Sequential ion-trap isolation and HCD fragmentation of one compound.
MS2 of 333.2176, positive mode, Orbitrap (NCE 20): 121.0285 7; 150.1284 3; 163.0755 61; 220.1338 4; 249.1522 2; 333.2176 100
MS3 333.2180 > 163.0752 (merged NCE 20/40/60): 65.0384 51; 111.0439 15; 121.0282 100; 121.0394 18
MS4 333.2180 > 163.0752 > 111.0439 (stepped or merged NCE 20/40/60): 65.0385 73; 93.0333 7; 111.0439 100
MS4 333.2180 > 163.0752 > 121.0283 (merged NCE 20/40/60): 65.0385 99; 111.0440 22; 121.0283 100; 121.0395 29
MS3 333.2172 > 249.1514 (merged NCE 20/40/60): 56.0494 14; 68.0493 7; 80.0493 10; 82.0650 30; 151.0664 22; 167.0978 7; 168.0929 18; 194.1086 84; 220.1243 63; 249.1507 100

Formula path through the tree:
C19H29N2O3+ -(C9H18N2O)-> C10H11O2+ -(C4H4)-> C6H7O2+
C19H29N2O3+ -(C9H18N2O)-> C10H11O2+ -(C3H6)-> C7H5O2+
Adduct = [M+H]+
Formula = C19H28N2O3
Smiles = CC(C)Oc1ccc(C(=O)N2CCCN(C3CCOC3)CC2)cc1
